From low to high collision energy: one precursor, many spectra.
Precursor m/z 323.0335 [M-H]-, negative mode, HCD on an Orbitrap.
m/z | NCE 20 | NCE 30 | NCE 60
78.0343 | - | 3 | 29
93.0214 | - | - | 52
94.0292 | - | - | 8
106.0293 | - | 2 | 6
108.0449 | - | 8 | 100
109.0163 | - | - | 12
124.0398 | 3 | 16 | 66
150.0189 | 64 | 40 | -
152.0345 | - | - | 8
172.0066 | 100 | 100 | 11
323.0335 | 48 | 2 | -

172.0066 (C6H6NO3S-) is most intense at low collision energy but is overtaken by 108.0449 (C6H6NO-) at high collision energy.
{"fragments": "172.0066 C6H6NO3S-; 150.0189 C7H4NO3-; 124.0398 C6H6NO2-; 108.0449 C6H6NO-; 93.0214 C5H3NO-; 78.0343 C5H4N-", "formula": "C13H12N2O6S", "smiles": "COc1cncc(S(=O)(=O)Nc2ccc(C(=O)O)cc2O)c1"}
